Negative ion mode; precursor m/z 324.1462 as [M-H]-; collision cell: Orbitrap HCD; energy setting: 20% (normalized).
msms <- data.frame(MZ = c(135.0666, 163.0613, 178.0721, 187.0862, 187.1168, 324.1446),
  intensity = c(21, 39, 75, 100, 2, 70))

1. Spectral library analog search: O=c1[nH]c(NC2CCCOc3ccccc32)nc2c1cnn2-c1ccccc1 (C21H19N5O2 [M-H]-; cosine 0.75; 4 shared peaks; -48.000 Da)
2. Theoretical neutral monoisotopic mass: 325.1539
3. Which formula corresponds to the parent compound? C17H19N5O2
4. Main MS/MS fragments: 178.0721 C7H8N5O-, 163.0613 C7H7N4O-, 135.0666 C6H7N4-
5. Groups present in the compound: amide, benzene ring, pyrazole
6. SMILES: O=C(Cc1ccc(C)c(C)c1)Nc1nnc(-c2cc(C)nn2C)o1
